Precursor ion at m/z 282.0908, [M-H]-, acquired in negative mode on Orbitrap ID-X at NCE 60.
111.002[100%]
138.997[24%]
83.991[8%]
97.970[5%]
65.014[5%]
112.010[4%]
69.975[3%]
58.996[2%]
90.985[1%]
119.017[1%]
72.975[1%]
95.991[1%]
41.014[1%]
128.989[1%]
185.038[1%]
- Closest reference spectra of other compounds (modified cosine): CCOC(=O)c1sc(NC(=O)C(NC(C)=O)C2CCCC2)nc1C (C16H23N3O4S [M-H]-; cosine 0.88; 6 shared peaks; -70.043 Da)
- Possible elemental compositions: C13H10FN7 (-0.3 ppm), C9H15F2N3O5 (+0.4 ppm), C7H18ClN7OS (-0.5 ppm), C12H17N3O3S (-3.5 ppm); 14 CHNOPSFCl formulas within 5 ppm
- What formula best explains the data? C12H17N3O3S
- Identify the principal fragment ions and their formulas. 138.997 C5H3N2OS-; 112.010 C4H4N2S-; 111.002 C4H3N2S-; 65.014 C3HN2-
- Annotation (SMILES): CCOC(=O)c1sc(NC(=O)NCC2CC2)nc1C
